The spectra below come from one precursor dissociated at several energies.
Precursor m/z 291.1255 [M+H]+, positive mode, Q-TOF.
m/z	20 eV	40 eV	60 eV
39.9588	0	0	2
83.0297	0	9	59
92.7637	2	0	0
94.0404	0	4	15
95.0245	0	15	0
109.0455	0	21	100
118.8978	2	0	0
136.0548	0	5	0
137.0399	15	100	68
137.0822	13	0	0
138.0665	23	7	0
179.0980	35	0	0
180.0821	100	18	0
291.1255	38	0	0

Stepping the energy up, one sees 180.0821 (C10H11FNO+) lose its lead to 109.0455 (C7H6F+).
formula: C14H15FN4O2
smiles: Cc1ccc(F)c(C(=O)NCCNC(=O)c2ccn[nH]2)c1
name: 2-fluoro-5-methyl-N-{2-[(1H-pyrazol-5-yl)formamido]ethyl}benzamide
